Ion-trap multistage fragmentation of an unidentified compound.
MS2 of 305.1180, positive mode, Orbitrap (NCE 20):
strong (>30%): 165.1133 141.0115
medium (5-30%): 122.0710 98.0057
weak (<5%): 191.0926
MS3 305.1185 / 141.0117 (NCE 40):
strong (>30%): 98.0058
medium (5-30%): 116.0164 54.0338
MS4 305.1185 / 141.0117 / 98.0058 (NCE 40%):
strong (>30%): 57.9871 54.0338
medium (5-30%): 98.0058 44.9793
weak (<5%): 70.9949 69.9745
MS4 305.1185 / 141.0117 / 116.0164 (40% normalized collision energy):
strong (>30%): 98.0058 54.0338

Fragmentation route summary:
C13H17N6OS+, minus C8H12N4 gives C5H5N2OS+, minus CHNO gives C4H4NS+
1. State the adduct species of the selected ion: [M+H]+
2. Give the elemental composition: C13H16N6OS
3. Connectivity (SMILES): O=C(NCc1nccs1)N1CCN(c2ncccn2)CC1
